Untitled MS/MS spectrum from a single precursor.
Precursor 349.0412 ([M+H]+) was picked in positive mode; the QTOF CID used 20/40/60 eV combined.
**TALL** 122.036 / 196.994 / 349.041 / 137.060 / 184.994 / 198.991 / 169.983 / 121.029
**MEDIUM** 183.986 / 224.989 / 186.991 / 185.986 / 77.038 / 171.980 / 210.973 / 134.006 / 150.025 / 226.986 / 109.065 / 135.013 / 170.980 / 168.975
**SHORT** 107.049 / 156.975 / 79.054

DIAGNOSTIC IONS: 77.038 = phenyl
FORMULA: C16H13ClN2O3S
RDBE: 11
SMILES: COc1ccccc1OCC(=O)Nc1nc2ccc(Cl)cc2s1
